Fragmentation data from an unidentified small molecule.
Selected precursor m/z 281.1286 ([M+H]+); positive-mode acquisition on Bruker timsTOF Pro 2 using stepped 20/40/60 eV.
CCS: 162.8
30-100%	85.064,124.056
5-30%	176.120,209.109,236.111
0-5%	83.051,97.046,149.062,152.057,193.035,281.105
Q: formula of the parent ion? C14H18FN2O3+. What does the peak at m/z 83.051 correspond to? C5H7O+. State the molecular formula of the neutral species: C14H17FN2O3. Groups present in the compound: amide, benzene ring, aryl fluoride. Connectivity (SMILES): NC(=O)C(NC(=O)C1CCCCO1)c1ccc(F)cc1.
